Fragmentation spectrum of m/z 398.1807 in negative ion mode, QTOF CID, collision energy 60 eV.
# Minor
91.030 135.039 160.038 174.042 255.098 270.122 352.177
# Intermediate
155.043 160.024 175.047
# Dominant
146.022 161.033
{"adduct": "[M+HCOO]-", "neutral_mass": "353.1827", "precursor_ion": "C18H23F3N5O2-", "fragments": "270.122 C13H15F3N3-; 175.047 C7H6F3N2-; 161.033 C6H4F3N2-; 155.043 C7H5F2N2-; 146.022 C6H3F3N-", "formula": "C17H22F3N5", "rdbe": "8", "groups": "tertiary amine, pyridine, piperidine, pyrazole, trifluoromethyl", "smiles": "CN1CCCC(CNc2ccnc(C(F)(F)F)c2)C1c1ccnn1C"}
